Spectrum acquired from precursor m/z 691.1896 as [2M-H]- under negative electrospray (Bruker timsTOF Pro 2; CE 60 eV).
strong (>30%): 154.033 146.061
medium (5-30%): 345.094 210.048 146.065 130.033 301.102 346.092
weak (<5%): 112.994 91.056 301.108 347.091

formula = C17H18N2O4S
precursor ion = C34H35N4O8S2-
fragments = 154.033 C7H8NOS-, 146.061 C9H8NO-, 91.056 C7H7-
smiles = O=C(NC(Cc1ccccc1)C(=O)O)c1cnc(C2CCCO2)s1
